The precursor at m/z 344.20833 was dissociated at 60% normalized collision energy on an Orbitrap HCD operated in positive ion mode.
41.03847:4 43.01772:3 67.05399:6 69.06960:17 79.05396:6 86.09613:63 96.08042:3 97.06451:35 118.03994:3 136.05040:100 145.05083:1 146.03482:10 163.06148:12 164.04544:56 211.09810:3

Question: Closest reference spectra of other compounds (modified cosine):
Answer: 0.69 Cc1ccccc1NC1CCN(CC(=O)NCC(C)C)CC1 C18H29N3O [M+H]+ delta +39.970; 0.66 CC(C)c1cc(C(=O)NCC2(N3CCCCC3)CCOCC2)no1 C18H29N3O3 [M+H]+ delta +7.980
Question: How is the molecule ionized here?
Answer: [M+H]+
Question: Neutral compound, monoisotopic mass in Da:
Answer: 343.2008
Question: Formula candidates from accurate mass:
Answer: C10H27ClFN9O (-0.2 ppm), C18H25N5O2 (+0.7 ppm), C13H28F3N5S (-2.0 ppm), C15H29ClF3N3 (+2.5 ppm), C15H26FN5O3 (-2.7 ppm); 15 CHNOPSFCl formulas within 5 ppm
Question: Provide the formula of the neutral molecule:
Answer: C18H25N5O2
Question: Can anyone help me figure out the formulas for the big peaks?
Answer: 163.06148 C7H7N4O+, 146.03482 C7H4N3O+, 97.06451 C6H9O+, 86.09613 C5H12N+, 69.06960 C5H9+
Question: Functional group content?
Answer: amide; tertiary amine; pyridine; piperidine; imidazole
Question: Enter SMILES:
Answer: N1(C2(CNC(=O)c3ccc4[nH]cnc4n3)CCOCC2)CCCCC1
Question: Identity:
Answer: N-{[4-(piperidin-1-yl)oxan-4-yl]methyl}-3H-imidazo[4,5-b]pyridine-5-carboxamide
